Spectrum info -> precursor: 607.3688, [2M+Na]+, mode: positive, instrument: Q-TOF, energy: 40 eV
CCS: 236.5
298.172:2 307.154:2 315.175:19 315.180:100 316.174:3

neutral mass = 292.1899
formula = C15H24N4O2
